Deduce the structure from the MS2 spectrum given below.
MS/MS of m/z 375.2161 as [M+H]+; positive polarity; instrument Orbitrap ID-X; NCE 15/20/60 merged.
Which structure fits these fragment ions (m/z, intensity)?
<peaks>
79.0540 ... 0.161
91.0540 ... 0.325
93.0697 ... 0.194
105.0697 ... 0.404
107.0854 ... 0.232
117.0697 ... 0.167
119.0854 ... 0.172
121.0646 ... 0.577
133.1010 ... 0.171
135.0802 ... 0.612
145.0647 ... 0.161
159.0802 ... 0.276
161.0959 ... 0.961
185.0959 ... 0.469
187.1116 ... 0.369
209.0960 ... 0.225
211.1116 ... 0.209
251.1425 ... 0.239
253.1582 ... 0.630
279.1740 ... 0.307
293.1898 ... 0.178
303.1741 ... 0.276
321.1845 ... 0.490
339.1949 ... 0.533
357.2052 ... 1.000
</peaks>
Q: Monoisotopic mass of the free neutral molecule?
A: 374.2093
Q: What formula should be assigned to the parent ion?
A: C22H31O5+
Q: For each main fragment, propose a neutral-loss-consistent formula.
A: 357.2052 C22H29O4+, 339.1949 C22H27O3+, 321.1845 C22H25O2+, 253.1582 C18H21O+, 185.0959 C13H13O+, 161.0959 C11H13O+, 135.0802 C9H11O+, 121.0646 C8H9O+
Q: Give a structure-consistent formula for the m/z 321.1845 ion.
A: C22H25O2+
Q: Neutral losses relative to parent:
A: H2O (water) to 357.2052; H4O2 (two waters) to 339.1949
Q: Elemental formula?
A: C22H30O5
Q: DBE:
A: 8
Q: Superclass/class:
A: Steroids and steroid derivatives / Hydroxysteroids
Q: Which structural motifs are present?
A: ketone, alcohol, steroid-type tetracycle
Q: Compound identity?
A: methylprednisolone
Q: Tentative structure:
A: CC1CC2C(C(O)CC3(C)C2CCC3(O)C(=O)CO)C2(C)C=CC(=O)C=C12
